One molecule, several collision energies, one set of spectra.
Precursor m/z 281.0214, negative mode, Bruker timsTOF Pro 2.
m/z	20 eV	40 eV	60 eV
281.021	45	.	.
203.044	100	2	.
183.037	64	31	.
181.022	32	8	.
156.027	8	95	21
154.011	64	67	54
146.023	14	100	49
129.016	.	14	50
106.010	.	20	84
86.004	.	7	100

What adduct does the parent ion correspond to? [M-H]-
What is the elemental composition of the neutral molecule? C9H9F3N2O3S
Write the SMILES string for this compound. CS(=O)(=O)NCC(=O)Nc1ccc(F)c(F)c1F
